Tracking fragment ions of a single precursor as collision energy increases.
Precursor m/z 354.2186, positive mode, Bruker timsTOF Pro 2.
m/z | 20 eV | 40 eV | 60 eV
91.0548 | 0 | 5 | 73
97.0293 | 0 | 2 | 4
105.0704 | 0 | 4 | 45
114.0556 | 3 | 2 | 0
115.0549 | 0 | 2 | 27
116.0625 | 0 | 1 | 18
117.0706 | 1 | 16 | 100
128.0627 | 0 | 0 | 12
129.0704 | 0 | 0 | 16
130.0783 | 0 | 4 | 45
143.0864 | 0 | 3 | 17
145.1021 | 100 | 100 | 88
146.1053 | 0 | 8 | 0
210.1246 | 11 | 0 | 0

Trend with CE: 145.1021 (C11H13+) dominant early, 117.0706 (C9H9+) dominant late.
Q: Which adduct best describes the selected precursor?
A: [M+H]+
Q: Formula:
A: C21H27N3O2
Q: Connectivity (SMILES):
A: CC1(C)CC(NCC2CCOC2c2nc(C3CC3)no2)c2ccccc21
